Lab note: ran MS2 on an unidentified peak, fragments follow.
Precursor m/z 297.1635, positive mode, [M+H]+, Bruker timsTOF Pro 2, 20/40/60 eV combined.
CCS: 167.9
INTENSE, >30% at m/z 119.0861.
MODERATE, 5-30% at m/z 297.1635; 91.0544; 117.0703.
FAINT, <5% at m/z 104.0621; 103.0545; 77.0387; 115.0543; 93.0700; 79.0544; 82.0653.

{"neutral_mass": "296.1558", "fragments": "119.0861 C9H11+; 117.0703 C9H9+; 91.0544 C7H7+", "diagnostic_ions": "91.0544 = benzyl/tropylium, 77.0387 = phenyl", "formula": "C15H24N2O2S", "groups": "tertiary amine, sulfonamide, benzene ring, piperidine", "smiles": "Cc1cccc(CN2CCC(NS(C)(=O)=O)CC2)c1C"}
